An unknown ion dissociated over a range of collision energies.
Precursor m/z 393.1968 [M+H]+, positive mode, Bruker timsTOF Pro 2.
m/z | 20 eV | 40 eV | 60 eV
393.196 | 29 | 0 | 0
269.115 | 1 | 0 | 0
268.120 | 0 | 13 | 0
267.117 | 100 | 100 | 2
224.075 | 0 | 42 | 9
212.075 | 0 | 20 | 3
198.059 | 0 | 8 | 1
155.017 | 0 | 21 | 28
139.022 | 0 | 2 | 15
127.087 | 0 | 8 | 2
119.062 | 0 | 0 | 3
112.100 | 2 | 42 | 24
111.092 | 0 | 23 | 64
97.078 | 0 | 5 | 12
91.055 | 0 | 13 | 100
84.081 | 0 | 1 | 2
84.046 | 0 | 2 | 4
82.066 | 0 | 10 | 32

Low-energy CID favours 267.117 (C13H19N2O2S+), whereas high-energy CID favours 91.055 (C7H7+).
Question: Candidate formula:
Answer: C19H28N4O3S
Question: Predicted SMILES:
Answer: Cc1ccc(S(=O)(=O)N2CCCN(Cc3noc(C(C)(C)C)n3)CC2)cc1
